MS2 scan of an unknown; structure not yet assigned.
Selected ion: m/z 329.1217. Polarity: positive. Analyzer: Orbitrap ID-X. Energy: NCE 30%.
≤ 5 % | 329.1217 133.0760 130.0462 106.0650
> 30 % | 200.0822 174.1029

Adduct [M+H]+ -> M = 329.1217 - 1.0073 = 328.1144 Da
30 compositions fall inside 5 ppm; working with C17H14F2N4O (+2.6 ppm; RDBE 12).
Explained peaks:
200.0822 C11H10N3O+, loss of C6H5F2N
174.1029 C10H12N3+, loss of C7H3F2NO
Substructure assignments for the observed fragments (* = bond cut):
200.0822 *C(=O)Nc1cc(C)nn1-c1ccccc1
174.1029 *Nc1cc(C)nn1-c1ccccc1
How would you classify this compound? Organoheterocyclic compounds > Azoles > Pyrazoles
Formula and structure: C17H14F2N4O; Cc1cc(NC(=O)Nc2ccc(F)c(F)c2)n(-c2ccccc2)n1
